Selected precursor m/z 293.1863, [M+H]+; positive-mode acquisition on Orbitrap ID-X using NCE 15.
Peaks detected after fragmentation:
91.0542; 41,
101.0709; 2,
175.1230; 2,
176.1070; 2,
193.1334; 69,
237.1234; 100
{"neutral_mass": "292.1787", "precursor_ion": "C16H25N2O3+", "fragments": "237.1234 C12H17N2O3+; 193.1334 C11H17N2O+; 91.0542 C7H7+", "neutral_losses": "C4H8 (butene) to 237.1234, C5H8O2 (C5H8O2 (Boc group as isobutene + CO2)) to 193.1334", "diagnostic_ions": "91.0542 = benzyl/tropylium", "formula": "C16H24N2O3", "rdbe": "6", "groups": "alcohol, secondary amine, carbamate, benzene ring, pyrrolidine", "smiles": "c1ccccc1CNC1CN(C(=O)OC(C)(C)C)CC1O"}
